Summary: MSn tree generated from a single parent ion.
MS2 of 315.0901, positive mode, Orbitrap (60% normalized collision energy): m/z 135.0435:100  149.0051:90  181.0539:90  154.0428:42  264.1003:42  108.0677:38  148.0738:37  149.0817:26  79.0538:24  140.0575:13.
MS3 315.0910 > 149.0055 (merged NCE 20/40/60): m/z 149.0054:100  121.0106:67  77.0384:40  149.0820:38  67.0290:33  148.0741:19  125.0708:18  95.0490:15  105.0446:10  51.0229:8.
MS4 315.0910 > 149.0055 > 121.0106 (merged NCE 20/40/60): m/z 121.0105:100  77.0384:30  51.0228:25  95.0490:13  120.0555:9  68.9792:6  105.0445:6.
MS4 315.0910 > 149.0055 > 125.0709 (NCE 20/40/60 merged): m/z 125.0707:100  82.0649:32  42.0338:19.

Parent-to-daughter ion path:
C15H15N4O2S+ -(C7H10N4O)-> C8H5OS+ -(CO)-> C7H5S+
1. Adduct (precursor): [M+H]+
2. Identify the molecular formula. C15H14N4O2S
3. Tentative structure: OC(=O)c1ccccc1CSc1nc2nc(C)cc(C)n2n1
